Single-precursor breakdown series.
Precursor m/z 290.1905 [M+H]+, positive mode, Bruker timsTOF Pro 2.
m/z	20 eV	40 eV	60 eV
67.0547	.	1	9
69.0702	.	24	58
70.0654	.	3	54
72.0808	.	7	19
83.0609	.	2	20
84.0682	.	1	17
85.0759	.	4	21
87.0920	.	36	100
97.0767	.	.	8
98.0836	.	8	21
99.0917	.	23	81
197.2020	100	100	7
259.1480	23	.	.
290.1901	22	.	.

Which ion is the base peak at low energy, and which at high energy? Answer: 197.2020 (C12H25N2+) and 87.0920 (C4H11N2+), respectively.
fragments: 259.1480 C12H23N2O2S+; 197.2020 C12H25N2+; 99.0917 C5H11N2+; 98.0836 C5H10N2+; 87.0920 C4H11N2+; 85.0759 C4H9N2+; 84.0682 C4H8N2+; 83.0609 C4H7N2+
formula: C13H27N3O2S
smiles: C1CN(S(=O)(=O)NC)CCN1CC1CCCCCC1
